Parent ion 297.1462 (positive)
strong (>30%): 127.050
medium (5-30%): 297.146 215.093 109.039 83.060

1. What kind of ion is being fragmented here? [M+H]+
2. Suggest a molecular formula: C15H16N6O
3. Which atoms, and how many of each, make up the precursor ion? C15H17N6O+
4. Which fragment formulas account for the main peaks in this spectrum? 215.093 C11H11N4O+, 109.039 C5H5N2O+, 83.060 C4H7N2+
5. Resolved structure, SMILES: Cc1cc(C)n(-c2ccc(NC(=O)c3cn(C)cn3)cn2)n1
6. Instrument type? Orbitrap ID-X
7. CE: NCE 30%
